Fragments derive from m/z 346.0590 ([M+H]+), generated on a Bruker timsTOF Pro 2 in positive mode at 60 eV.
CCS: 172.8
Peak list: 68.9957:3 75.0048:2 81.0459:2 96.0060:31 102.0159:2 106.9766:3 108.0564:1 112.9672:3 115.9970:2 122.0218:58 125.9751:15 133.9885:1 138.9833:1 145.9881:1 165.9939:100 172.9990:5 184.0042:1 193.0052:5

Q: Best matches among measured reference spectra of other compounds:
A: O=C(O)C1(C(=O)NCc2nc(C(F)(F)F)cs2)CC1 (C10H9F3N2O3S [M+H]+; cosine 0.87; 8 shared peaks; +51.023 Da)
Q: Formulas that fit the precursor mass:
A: C12H10F3N5O2S (+2.9 ppm), C14H8F5N3O2 (-5.6 ppm), C13H9FN7O2P (-6.4 ppm), C15H7N9S (-8.1 ppm), C18H8FN5S (+9.5 ppm); 107 CHNOPSFCl formulas within 10 ppm
Q: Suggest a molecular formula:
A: C12H10F3N5O2S
Q: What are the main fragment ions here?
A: 165.9939 C5H3F3NS+
Q: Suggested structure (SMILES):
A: Cn1c(=O)c2c(ncn2Cc2nc(C(F)(F)F)cs2)n(C)c1=O
